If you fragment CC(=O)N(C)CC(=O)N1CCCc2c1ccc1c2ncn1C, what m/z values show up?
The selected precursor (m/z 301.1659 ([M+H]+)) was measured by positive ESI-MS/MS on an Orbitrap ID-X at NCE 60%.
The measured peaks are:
strong (>30%): 44.0495 160.0869 186.1027 188.1183
medium (5-30%): 86.0600 172.0871 173.0950
weak (<5%): 132.0684 135.0554 158.0840 159.0917 187.1107
